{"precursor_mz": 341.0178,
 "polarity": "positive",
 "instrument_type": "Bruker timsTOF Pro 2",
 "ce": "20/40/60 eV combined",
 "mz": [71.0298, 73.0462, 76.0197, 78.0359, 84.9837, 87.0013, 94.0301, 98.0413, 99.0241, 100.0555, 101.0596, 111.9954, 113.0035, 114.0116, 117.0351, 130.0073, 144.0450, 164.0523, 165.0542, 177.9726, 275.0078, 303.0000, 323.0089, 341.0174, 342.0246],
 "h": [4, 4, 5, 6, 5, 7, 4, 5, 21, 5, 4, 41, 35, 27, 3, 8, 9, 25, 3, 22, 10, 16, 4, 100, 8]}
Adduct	[M+H]+
Formula	C11H11ClF2N2O4S
Precursor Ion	C11H12ClF2N2O4S+
Smiles	O=C(O)C1CN(S(=O)(=O)c2cncc(Cl)c2)CCC1(F)F
